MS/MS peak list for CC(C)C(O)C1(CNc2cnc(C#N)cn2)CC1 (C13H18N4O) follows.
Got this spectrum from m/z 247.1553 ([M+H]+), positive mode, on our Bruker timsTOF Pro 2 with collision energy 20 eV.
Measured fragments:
Major (above 30% of base peak): m/z 121.051 [C5H5N4+] 133.051 [C6H5N4+] 159.067 [C8H7N4+] 229.144 [C13H17N4+]
Moderate (5-30%): m/z 96.056 [C4H6N3+] 105.044 107.049 [C7H7O+] 107.083 109.101 [C8H13+] 133.055 136.113 144.057 [C8H6N3+] 146.098 150.101 [C8H12N3+] 159.070 170.073 [C10H8N3+] 173.083 [C9H9N4+] 186.090 247.153 [C13H19N4O+]
